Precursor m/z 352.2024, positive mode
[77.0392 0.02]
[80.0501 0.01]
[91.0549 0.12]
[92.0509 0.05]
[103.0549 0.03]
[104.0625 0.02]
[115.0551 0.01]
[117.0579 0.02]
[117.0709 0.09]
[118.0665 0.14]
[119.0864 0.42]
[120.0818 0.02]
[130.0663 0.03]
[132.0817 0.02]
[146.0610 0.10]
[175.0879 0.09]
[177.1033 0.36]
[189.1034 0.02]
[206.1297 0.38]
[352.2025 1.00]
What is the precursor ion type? [M+H]+. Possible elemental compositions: C21H25N3O2 (+1.3 ppm), C19H30NO3P (-3.4 ppm), C14H30N3O5P (+8.0 ppm), C18H29N3O2S (-8.3 ppm); 32 CHNOPSFCl formulas within 10 ppm. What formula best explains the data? C21H25N3O2. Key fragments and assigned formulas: 206.1297 C11H16N3O+, 177.1033 C10H13N2O+, 119.0864 C9H11+. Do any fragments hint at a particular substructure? 91.0549 = benzyl/tropylium. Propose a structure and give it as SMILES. CCc1ccccc1CC(=O)NCC1CC(=O)N(C)C1c1cccnc1. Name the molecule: 2-(2-ethylphenyl)-N-{[(2R,3S)-1-methyl-5-oxo-2-(pyridin-3-yl)pyrrolidin-3-yl]methyl}acetamide. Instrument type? Bruker timsTOF Pro 2. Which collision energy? stepped 20/40/60 eV. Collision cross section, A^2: 183.1.
